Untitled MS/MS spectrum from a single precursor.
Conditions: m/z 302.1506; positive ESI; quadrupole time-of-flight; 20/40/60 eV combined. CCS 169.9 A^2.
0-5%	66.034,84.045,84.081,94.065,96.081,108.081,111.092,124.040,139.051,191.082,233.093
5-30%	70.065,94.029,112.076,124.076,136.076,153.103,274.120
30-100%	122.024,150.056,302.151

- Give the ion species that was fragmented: [M+H]+
- MONOISOTOPIC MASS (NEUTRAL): 301.1426
- What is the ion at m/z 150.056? C8H8NO2+
- Which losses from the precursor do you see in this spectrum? C2H4 (ethylene) to 274.120
- Are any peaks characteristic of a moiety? 70.065 = pyrrolinium (proline/pyrrolidine immonium)
- What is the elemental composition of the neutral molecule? C16H19N3O3
- Substructures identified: amide; pyridine; pyrrolidine
- Top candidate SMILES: CCOc1ccc(C(=O)N2CCCC2c2cc(C)no2)cn1
